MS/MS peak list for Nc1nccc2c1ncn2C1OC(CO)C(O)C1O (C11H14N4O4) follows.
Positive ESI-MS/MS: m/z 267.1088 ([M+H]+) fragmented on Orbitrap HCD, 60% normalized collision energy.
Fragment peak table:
135.0664=100 / 136.0505=5
